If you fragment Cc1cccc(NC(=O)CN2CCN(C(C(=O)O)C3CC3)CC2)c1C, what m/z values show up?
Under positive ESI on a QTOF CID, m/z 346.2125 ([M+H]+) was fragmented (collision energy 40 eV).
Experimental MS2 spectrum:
83.061 = 5 C4H7N2+ | 97.076 = 16 C5H9N2+ | 98.085 = 100 C5H10N2+ | 99.092 = 25 C5H11N2+ | 110.097 = 6 C7H12N+ | 111.092 = 4 C6H11N2+ | 138.116 = 11 C8H14N2+ | 151.124 = 12 C9H15N2+ | 153.140 = 12 C9H17N2+ | 197.129 = 26 C10H17N2O2+ | 245.153 = 6 | 300.208 = 16 C18H26N3O+
Ion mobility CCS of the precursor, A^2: 189.0
